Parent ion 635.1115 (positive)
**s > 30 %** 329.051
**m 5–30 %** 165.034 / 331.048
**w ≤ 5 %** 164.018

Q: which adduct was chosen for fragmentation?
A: [2M+Na]+
Q: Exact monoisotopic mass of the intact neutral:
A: 306.0609
Q: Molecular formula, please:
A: C13H14N4OS2
Q: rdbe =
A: 9
Q: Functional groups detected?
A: thioether; thiophene
Q: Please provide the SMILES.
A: CCc1nnc(SCc2ncc(-c3cccs3)o2)n1C
Q: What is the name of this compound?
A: 3-ethyl-4-methyl-5-({[5-(thiophen-2-yl)-1,3-oxazol-2-yl]methyl}sulfanyl)-4H-1,2,4-triazole
Q: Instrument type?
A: Bruker timsTOF Pro 2
Q: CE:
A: 40 eV
Q: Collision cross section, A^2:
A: 248.8
